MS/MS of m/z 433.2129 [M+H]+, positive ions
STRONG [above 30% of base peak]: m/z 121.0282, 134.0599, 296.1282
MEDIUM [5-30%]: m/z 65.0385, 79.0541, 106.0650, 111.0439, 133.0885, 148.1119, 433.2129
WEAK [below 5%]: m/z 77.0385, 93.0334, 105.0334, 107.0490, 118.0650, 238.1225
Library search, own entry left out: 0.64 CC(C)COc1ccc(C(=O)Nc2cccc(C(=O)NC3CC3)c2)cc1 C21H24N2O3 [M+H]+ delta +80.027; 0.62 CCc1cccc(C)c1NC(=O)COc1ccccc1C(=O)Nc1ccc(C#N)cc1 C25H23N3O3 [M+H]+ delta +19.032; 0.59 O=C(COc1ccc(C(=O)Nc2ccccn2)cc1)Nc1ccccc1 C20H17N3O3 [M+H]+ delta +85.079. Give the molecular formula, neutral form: C26H28N2O4. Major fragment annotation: 296.1282 C18H18NO3+, 148.1119 C10H14N+, 134.0599 C8H8NO+, 133.0885 C9H11N+, 121.0282 C7H5O2+, 106.0650 C7H8N+, 79.0541 C6H7+, 65.0385 C5H5+. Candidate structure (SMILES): CCOc1ccccc1NC(=O)c1ccc(OCC(=O)Nc2ccccc2C(C)C)cc1. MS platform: Orbitrap ID-X, MSn scans merged into one pseudo-MS2. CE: merged NCE 15/20/30/40/60.
